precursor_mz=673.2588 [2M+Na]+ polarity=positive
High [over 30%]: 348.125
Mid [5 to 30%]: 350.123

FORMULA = C16H23NO4S
INSTRUMENT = Bruker timsTOF Pro 2
COLLISION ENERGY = stepped 20/40/60 eV
CCS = 260.8
